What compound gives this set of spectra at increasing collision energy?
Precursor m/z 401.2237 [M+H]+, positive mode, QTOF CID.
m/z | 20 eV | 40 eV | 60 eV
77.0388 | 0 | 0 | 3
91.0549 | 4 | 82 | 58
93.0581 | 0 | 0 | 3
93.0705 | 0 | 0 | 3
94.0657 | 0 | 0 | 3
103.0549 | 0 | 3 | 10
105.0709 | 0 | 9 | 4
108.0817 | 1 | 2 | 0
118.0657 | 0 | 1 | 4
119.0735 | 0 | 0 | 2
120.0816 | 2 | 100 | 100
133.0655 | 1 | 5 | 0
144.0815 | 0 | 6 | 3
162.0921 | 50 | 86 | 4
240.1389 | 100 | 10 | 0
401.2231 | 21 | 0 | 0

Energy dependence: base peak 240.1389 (C16H18NO+) at low CE -> 120.0816 (C8H10N+) at high CE.
Key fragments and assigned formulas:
240.1389 C16H18NO+; 162.0921 C10H12NO+; 120.0816 C8H10N+; 91.0549 C7H7+
Give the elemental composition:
C26H28N2O2
Structure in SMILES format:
CC(=O)Nc1cccc(C(C)N(Cc2ccccc2)C(=O)CCc2ccccc2)c1
